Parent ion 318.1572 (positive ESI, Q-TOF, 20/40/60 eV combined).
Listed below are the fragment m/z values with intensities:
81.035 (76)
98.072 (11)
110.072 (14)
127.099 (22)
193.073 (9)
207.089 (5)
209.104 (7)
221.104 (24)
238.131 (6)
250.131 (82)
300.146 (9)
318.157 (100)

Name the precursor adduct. [M+H]+
Mass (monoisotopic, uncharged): 317.1488
Which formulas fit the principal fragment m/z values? 250.131 C11H16N5O2+; 221.104 C10H13N4O2+; 127.099 C5H11N4+; 110.072 C5H8N3+; 81.035 C5H5O+
Which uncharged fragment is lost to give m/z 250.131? C4H4O
Molecular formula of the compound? C15H19N5O3
How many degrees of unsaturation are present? 9
SMILES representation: c1coc(CN2CC(C(=O)NCc3nncn3CC)CC2=O)c1
